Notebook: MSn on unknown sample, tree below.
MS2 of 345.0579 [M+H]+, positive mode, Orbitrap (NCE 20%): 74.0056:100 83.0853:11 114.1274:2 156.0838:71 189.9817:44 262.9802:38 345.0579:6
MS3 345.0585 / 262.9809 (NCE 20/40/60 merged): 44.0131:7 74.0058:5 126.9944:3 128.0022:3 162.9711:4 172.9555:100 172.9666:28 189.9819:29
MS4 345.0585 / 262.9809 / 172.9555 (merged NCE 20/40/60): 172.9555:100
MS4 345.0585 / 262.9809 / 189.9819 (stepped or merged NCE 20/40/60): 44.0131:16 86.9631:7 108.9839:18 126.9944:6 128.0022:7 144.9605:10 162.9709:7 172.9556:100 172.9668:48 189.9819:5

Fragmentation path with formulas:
C15H19Cl2N2OS+, minus C6H10 gives C9H9Cl2N2OS+, minus C2H6N2S gives C7H3Cl2O+
C15H19Cl2N2OS+, minus C6H10 gives C9H9Cl2N2OS+, minus C2H3NS gives C7H6Cl2NO+
Formula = C15H18Cl2N2OS
Smiles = CN(C(=S)NC(=O)c1ccc(Cl)cc1Cl)C1CCCCC1
